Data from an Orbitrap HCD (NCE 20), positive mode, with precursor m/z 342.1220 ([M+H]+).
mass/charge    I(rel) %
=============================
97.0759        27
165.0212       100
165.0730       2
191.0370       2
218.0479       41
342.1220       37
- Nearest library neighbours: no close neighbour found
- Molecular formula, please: C16H16ClN7
- Main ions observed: 165.0212 C8H6ClN2+, 97.0759 C5H9N2+
- Tentative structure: CCc1nccn1Cc1cn(Cc2cn3cc(Cl)ccc3n2)nn1
